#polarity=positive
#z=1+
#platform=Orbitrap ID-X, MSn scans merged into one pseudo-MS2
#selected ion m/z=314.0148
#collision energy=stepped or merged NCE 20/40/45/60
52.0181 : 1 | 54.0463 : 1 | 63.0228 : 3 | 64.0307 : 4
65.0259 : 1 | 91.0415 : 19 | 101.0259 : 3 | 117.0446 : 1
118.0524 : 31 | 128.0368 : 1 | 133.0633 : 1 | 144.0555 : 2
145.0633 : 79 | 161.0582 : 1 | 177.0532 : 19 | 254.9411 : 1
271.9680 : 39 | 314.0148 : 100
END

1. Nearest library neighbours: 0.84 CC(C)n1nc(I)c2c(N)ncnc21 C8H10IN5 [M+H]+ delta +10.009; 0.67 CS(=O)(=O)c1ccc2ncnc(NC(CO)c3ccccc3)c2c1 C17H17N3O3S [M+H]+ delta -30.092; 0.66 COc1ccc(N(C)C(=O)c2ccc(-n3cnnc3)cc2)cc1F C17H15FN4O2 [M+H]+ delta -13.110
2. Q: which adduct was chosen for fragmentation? [M+H]+
3. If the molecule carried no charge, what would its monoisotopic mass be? 313.0076
4. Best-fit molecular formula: C11H12IN3
5. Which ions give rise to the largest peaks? 271.9680 C8H7IN3+; 145.0633 C8H7N3+
6. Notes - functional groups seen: benzene ring, pyrimidine
7. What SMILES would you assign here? CC(C)Nc1ncnc2ccc(I)cc12
8. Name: 6-iodo-N-(propan-2-yl)quinazolin-4-amine
